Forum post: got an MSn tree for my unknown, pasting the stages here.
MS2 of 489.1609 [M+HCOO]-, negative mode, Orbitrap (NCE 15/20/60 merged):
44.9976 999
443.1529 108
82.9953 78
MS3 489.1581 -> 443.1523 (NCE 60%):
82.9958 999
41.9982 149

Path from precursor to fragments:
C26H25N4O4S- -(CH2O2)-> C25H23N4O2S-
Proposed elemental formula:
C25H24N4O2S
What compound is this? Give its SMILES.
CCC(NC(=O)c1ccc2c(c1)nc1n2CCN(Cc2ccccc2)C1=O)c1cccs1
